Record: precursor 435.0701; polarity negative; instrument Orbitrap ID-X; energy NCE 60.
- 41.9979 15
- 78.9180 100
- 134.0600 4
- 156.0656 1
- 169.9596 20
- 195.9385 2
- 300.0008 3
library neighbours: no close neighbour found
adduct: [M-H]-
formula: C23H21BrN2O2
fragments: 300.0008 C15H11BrNO-; 169.9596 C6H5BrN-; 134.0600 C8H8NO-; 78.9180 Br-; 41.9979 CNO-
smiles: Cc1ccc(C(=O)NC(Cc2ccccc2)C(=O)Nc2ccc(Br)cc2)cc1
